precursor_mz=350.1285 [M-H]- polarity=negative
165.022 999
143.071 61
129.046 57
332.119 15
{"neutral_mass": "351.1350", "candidate_formulas": "C13H23F2N5S2 (-1.5 ppm), C17H22ClN3O3 (+2.3 ppm), C10H24F3N5OS2 (-4.7 ppm), C13H23F5NO2P (-8.2 ppm); 68 CHNOPSFCl formulas within 10 ppm", "formula": "C17H22ClN3O3", "precursor_ion": "C17H21ClN3O3-", "groups": "carboxylic acid, secondary amine, benzene ring, imidazole, aryl chloride", "smiles": "Cn1c(CNCC(C(=O)O)C2CCOCC2)nc2ccc(Cl)cc21", "name": "3-{[(6-chloro-1-methyl-1H-1,3-benzodiazol-2-yl)methyl]amino}-2-(oxan-4-yl)propanoic acid", "instrument": "Bruker timsTOF Pro 2", "collision_energy": "40 eV", "ccs": "188.1"}
